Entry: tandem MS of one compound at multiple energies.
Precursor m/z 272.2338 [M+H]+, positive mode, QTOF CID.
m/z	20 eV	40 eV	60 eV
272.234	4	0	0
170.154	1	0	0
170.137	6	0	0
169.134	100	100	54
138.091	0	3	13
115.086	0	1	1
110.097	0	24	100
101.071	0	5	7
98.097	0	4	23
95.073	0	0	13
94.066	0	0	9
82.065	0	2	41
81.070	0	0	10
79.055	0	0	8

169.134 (C9H17N2O+) dominates at low energy and 110.097 (C7H12N+) at high energy.
fragments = 169.134 C9H17N2O+; 138.091 C8H12NO+; 110.097 C7H12N+; 98.097 C6H12N+; 95.073 C6H9N+; 82.065 C5H8N+; 81.070 C6H9+
formula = C14H29N3O2
smiles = CCC(O)CN(C)CC1CCN(CC(=O)NC)CC1
